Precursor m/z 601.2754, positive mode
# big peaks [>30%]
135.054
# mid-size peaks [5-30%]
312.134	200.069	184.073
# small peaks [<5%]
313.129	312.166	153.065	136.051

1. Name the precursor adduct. [2M+Na]+
2. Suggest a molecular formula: C15H19N3O3
3. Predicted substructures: amide; benzene ring
4. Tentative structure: CC(C)Oc1ccc(-c2nonc2NC(=O)C(C)C)cc1
5. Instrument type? Bruker timsTOF Pro 2
6. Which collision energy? 60 eV
7. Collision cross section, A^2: 269.0
